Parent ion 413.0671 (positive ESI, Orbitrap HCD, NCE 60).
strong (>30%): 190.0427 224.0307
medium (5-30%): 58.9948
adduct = [M+H]+
formula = C18H16N6S3
smiles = Nc1nc(SCc2nnc(Nc3ccccc3)s2)nc2sc3c(c12)CCC3
